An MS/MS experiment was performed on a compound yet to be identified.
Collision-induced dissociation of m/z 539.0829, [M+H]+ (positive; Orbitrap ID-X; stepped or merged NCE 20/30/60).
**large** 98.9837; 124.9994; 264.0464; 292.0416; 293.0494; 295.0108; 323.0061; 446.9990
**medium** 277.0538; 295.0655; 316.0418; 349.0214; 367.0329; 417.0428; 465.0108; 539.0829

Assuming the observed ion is [M+H]+, M is 539.0829 - 1.0073 = 538.0756 Da.
385 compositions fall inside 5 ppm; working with C21H23N4O7PS2 (+1.9 ppm; RDBE 13).
Top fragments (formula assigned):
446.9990 C17H12N4O5PS2+, loss of C4H12O2
417.0428 C17H14N4O5PS+, loss of C4H10O2S
349.0214 C17H9N4OS2+, loss of C4H15O6P
295.0108 C14H7N4S2+, loss of C7H17O7P
293.0494 C15H9N4OS+, loss of C6H15O6PS
124.9994 C2H6O4P+, loss of C19H18N4O3S2
98.9837 H4O4P+, loss of C21H20N4O3S2
What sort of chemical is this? Organoheterocyclic compounds > Diazanaphthalenes > Benzodiazines
Annotation: CC(C)(C)S(=O)(=O)c1cc2c(Nc3ccc4scnc4c3)ncnc2cc1OCCOP(=O)(O)O, C21H23N4O7PS2
